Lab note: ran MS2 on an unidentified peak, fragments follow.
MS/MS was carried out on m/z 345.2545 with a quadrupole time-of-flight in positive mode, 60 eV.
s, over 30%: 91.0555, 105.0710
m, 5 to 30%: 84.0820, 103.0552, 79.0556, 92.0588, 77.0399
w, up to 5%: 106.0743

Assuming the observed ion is [M+H]+, M is 345.2545 - 1.0073 = 344.2472 Da.
My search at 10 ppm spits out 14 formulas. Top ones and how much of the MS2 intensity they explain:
C14H32N8S +0.5 ppm, 92%
C18H33FN2O3 -0.9 ppm, 100%
C21H32N2O2 +2.5 ppm, 100%
C14H29FN8O +6.9 ppm, 97%
C16H30F2N6 -8.1 ppm, 92%
Rather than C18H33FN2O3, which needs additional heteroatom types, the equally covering C21H32N2O2 is selected (+2.5 ppm, RDBE 7).
Subformula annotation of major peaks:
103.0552 C8H7+, loss of C13H26N2O2
91.0555 C7H7+, loss of C14H26N2O2; benzyl/tropylium
84.0820 C5H10N+, loss of C16H23NO2; tetrahydropyridinium (piperidine type)
79.0556 C6H7+, loss of C15H26N2O2
77.0399 C6H5+, loss of C15H28N2O2; phenyl
Explained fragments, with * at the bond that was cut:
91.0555 *C(*)c1ccccc1
84.0820 *C1CCN(*)CC1
79.0556 *c1ccccc1
77.0399 *c1ccccc1
Hence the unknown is CCC(C)C(C(=O)NC1CCN(C(=O)C(C)C)CC1)c1ccccc1, corresponding to C21H32N2O2.
